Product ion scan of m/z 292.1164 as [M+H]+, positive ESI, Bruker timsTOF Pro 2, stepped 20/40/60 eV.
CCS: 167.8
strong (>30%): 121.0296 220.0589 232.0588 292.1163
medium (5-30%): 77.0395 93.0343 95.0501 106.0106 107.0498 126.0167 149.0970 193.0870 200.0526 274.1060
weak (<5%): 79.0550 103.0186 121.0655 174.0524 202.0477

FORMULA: C13H16F3NO3
SMILES: c1cc(C(=O)NCC(F)(F)F)ccc1OCC(O)CC
